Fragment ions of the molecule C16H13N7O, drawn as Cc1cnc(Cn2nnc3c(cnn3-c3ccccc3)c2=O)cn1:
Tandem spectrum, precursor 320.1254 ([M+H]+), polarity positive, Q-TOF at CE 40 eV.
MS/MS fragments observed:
77.0385;26.2
80.0497;65.0
104.0488;5.0
107.0606;100.0
113.0387;36.7
114.0342;6.9
115.0545;4.9
116.0500;24.7
122.0728;6.6
134.0711;5.3
141.0451;22.9
143.0607;11.7
144.0454;10.5
145.0396;5.2
169.0404;18.5
170.0721;10.0
171.0560;75.8
220.0868;7.8
221.0909;4.7
247.0967;8.3
